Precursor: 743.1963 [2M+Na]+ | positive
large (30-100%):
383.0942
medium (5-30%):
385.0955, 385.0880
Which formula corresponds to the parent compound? C19H18ClFN2O2
Which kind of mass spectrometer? Bruker timsTOF Pro 2
Which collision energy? 20 eV
Collision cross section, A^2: 253.7
